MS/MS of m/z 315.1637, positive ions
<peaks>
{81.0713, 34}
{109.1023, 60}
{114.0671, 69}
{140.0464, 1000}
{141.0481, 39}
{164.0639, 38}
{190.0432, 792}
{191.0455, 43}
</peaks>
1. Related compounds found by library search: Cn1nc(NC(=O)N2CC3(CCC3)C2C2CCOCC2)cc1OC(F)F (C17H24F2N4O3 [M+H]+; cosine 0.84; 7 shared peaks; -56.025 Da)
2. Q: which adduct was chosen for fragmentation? [M+H]+
3. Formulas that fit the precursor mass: C13H25ClF2N2O2 (-2.7 ppm), C14H20F2N4O2 (+3.2 ppm), C9H21ClF2N8 (+5.9 ppm); 32 CHNOPSFCl formulas within 10 ppm
4. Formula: C14H20F2N4O2
5. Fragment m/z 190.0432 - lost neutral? C8H15N
6. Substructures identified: urea, pyrazole
7. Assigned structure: Cn1nc(NC(=O)NCC2(C3CC3)CCC2)cc1OC(F)F
8. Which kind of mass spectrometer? Bruker timsTOF Pro 2
9. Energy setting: 40 eV
10. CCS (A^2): 262.1
